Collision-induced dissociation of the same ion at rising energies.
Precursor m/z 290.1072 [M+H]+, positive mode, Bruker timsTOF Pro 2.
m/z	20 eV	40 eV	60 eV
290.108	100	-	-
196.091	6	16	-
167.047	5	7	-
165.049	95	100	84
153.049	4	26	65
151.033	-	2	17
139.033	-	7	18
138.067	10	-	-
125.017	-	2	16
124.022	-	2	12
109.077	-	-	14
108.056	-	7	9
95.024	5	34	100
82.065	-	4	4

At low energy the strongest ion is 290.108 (C13H16N5OS+), but at high energy 95.024 (C4H3N2O+) outgrows it.
FRAGMENTS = 196.091 C9H14N3S+; 165.049 C8H9N2S+; 153.049 C7H9N2S+; 151.033 C7H7N2S+; 139.033 C6H7N2S+; 138.067 C6H8N3O+; 95.024 C4H3N2O+
FORMULA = C13H15N5OS
SMILES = Cc1cn2c(CN(C)C(=O)c3cc[nH]n3)c(C)nc2s1
